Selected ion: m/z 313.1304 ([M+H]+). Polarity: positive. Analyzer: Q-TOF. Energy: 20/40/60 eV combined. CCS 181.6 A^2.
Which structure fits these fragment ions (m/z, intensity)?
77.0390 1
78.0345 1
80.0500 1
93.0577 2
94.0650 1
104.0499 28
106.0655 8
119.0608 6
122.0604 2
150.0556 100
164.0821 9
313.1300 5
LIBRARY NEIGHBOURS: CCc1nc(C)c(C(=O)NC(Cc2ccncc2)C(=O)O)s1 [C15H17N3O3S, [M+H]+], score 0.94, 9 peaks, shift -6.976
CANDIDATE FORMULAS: C9H22ClN6O2P (+0.3 ppm), C16H16N4O3 (+2.8 ppm), C12H24O7S (-3.7 ppm), C15H20O7 (+7.1 ppm); 41 CHNOPSFCl formulas within 10 ppm
FORMULA: C16H16N4O3
FRAGMENTS: 164.0821 C8H10N3O+; 150.0556 C8H8NO2+; 119.0608 C7H7N2+; 106.0655 C7H8N+; 104.0499 C7H6N+
SMILES: c1cnccc1CC(NC(=O)c1ccnc(C2CC2)n1)C(=O)O
